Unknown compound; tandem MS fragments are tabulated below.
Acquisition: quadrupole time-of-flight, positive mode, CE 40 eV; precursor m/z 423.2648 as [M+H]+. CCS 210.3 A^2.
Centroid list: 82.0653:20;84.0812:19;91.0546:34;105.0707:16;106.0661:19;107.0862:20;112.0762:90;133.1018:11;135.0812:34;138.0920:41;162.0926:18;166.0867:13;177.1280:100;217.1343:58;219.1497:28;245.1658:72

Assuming [M+H]+, subtracting the adduct gives 423.2648 - 1.0073 = 422.2575 Da for the neutral.
Exam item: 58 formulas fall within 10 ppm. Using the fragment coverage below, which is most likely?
C19H34N8OS -0.2 ppm, 100%
C23H35FN2O4 -1.3 ppm, 100%
C26H34N2O3 +1.4 ppm, 100%
C21H35ClN6O +3.4 ppm, 100%
Tied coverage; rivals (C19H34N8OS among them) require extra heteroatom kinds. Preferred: C26H34N2O3, +1.4 ppm, RDBE 11.
Major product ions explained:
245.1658 C15H21N2O+, loss of C11H14O2
217.1343 C13H17N2O+, loss of C13H18O2
177.1280 C12H17O+, loss of C14H18N2O2
138.0920 C8H12NO+, loss of C18H23NO2
112.0762 C6H10NO+, loss of C20H25NO2
Fragments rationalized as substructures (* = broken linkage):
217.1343 *N1CCC(C(=O)NCc2ccccc2)CC1
177.1280 *C(C)Oc1ccc(C(C)C)c(C)c1
138.0920 *C1CCN(C(=O)C(*)C)CC1
Everything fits N-benzyl-1-{2-[3-methyl-4-(propan-2-yl)phenoxy]propanoyl}piperidine-4-carboxamide, C26H34N2O3, SMILES Cc1cc(OC(C)C(=O)N2CCC(C(=O)NCc3ccccc3)CC2)ccc1C(C)C.
